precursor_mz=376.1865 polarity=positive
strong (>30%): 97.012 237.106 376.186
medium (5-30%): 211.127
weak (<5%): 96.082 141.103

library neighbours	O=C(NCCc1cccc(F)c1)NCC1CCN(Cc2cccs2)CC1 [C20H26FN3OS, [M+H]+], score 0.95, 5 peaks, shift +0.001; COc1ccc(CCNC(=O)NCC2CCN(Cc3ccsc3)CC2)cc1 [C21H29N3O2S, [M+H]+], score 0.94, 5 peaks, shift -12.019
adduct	[M+H]+
neutral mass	375.1781
formula	C20H26FN3OS
smiles	O=C(NCCc1ccccc1F)NCC1CCCN(Cc2cccs2)C1
name	3-[2-(2-fluorophenyl)ethyl]-1-({1-[(thiophen-2-yl)methyl]piperidin-3-yl}methyl)urea
instrument	Bruker timsTOF Pro 2
collision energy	stepped 20/40/60 eV
ccs	188.8
